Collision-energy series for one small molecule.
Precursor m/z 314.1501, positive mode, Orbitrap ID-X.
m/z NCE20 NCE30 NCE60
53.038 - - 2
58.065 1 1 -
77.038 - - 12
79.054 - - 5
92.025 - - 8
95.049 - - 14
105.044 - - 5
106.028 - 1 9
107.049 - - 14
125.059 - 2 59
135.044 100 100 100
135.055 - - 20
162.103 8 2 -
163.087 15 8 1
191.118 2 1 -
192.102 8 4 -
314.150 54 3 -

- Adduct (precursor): [M+H]+
- Peak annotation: 163.087 C9H11N2O+; 135.055 C7H7N2O+; 135.044 C8H7O2+; 107.049 C7H7O+; 95.049 C6H7O+; 77.038 C6H5+
- Formula: C17H19N3O3
- Elucidated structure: COc1cccc(C(=O)NCCCNC(=O)c2ccncc2)c1
